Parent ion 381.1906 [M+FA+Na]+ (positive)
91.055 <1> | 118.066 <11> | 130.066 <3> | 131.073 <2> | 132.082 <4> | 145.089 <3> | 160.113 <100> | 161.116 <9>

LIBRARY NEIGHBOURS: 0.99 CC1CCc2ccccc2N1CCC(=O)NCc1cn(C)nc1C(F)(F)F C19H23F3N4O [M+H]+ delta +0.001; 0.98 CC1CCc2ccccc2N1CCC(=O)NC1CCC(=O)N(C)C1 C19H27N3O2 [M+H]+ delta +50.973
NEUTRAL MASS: 312.1950
CANDIDATE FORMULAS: C15H25FN4O2 (-0.8 ppm), C18H24N4O (+2.8 ppm), C17H29ClN2O (-3.0 ppm), C10H28N6O3S (+4.9 ppm), C17H28O5 (+7.1 ppm); 19 CHNOPSFCl formulas within 10 ppm
FORMULA: C18H24N4O
FRAGMENTS: 160.113 C11H14N+, 132.082 C9H10N+, 118.066 C8H8N+
SMILES: CC(=O)Nc1ccc(CCNC2CCCc3c2cnn3C)cc1
INSTRUMENT: Bruker timsTOF Pro 2
COLLISION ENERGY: 40 eV
CCS: 186.2
